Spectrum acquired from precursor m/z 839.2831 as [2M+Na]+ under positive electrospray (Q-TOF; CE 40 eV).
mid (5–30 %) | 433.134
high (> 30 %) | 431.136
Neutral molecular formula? C18H24N4O5S.
